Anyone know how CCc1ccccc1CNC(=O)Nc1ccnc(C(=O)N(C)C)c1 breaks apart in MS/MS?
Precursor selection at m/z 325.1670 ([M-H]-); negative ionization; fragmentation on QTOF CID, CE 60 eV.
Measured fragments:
- 65.015/8
- 91.030/8 C5H3N2-
- 92.039/81 C5H4N2-
- 93.047/100 C5H5N2-
- 120.031/5 C6H4N2O-
- 134.072/9 C7H8N3-
- 136.088/4 C7H10N3-
- 149.060/68
- 164.083/47 C8H10N3O-
